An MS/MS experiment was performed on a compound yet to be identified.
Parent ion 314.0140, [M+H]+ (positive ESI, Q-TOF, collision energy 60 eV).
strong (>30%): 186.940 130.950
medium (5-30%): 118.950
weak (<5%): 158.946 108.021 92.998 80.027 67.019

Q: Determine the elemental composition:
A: C11H12BrN3O3
Q: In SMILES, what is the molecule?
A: C(=O)(c1oc(Br)cc1C)N(C)Cc1noc(C)n1
Q: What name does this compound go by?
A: 5-bromo-N,3-dimethyl-N-[(5-methyl-1,2,4-oxadiazol-3-yl)methyl]furan-2-carboxamide
